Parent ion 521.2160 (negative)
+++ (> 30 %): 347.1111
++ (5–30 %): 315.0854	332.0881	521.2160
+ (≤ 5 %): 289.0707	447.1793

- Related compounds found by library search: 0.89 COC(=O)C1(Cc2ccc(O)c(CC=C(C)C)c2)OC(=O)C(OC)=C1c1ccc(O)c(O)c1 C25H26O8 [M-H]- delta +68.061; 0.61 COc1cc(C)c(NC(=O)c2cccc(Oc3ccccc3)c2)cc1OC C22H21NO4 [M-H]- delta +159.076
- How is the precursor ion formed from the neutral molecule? [M-H]-
- Formula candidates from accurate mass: C19H36ClFN10S2 (-1.1 ppm), C25H41Cl2FN2O2S (-3.3 ppm), C17H35N10O5PS (-3.3 ppm), C30H34O8 (-4.0 ppm), C28H39ClO5S (+5.0 ppm); 175 CHNOPSFCl formulas within 5 ppm
- Predicted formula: C30H34O8
- Which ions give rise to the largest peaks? 347.1111 C18H19O7-, 332.0881 C17H16O7-, 315.0854 C17H15O6-
- Putative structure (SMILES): COC(=O)C1(Cc2ccc(O)c(CC=C(C)C)c2)OC(=O)C(OC)=C1c1cc(O)c(O)c(CC=C(C)C)c1
- Instrument: Orbitrap ID-X
- Collision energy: NCE 20%
